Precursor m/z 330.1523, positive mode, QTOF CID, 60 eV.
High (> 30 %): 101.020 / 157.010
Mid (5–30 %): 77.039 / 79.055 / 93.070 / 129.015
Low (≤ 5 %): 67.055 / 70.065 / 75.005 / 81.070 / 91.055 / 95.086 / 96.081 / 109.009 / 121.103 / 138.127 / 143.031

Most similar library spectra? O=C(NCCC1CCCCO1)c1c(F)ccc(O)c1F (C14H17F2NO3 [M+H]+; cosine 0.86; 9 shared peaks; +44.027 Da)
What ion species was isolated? [M+H]+
Predicted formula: C16H21F2NO4
What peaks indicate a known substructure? 77.039 = phenyl
Moieties: amide; phenol; alcohol; benzene ring; aryl fluoride
Inferred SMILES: O=C(NC(CO)C(O)C1CCCCC1)c1ccc(O)c(F)c1F
